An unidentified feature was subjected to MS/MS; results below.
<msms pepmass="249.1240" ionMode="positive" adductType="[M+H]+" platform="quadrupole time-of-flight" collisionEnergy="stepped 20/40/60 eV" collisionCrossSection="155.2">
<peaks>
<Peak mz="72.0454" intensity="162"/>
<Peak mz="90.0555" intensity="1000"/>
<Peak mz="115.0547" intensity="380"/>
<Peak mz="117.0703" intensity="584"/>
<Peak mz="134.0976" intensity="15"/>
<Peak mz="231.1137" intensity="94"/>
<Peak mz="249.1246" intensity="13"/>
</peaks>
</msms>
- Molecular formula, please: C13H16N2O3
- Structural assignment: O=C(O)CCNC(=O)NC1Cc2ccccc2C1
